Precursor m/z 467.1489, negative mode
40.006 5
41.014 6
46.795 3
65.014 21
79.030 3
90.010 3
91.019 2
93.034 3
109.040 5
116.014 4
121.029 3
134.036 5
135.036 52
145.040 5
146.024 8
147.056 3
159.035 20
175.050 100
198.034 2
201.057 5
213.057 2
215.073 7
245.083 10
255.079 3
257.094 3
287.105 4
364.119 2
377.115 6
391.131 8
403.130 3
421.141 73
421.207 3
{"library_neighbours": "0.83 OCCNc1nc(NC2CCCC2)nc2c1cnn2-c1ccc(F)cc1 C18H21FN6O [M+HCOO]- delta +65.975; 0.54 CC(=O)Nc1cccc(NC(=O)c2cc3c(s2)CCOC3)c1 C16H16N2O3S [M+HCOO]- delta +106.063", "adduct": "[M+HCOO]-", "formula": "C21H19FN6O3", "precursor_ion": "C22H20FN6O5-", "fragments": "421.141 C21H18FN6O3-; 121.029 C7H5O2-; 116.014 C7H2NO-", "groups": "alcohol; benzene ring; pyrazole; pyrimidine; aryl fluoride", "smiles": "OCCNc1nc(NCc2ccc3c(c2)OCO3)nc2c1cnn2-c1ccc(F)cc1", "instrument": "Orbitrap ID-X, MSn scans merged into one pseudo-MS2", "collision_energy": "NCE 15/20/40/60 merged"}
